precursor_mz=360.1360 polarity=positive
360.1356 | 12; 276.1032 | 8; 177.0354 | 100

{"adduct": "[M+H]+", "formula": "C18H18FN3O4", "fragments": "276.1032 C15H15FNO3+; 177.0354 C10H6FO2+", "rdbe": "11", "groups": "amide; methoxy; benzene ring; pyrrolidine; aryl fluoride", "smiles": "COC1CC(c2nnc(C)o2)N(C(=O)C2=Cc3cc(F)ccc3OC2)C1", "instrument": "Bruker timsTOF Pro 2", "collision_energy": "20 eV", "ccs": "185.6"}
